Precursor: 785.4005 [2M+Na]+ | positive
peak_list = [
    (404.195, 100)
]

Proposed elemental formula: C22H27N3O3
Formula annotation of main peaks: 404.195 C22H27N3NaO3+
Instrument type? Bruker timsTOF Pro 2
Collision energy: 20 eV
Collision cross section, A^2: 277.6
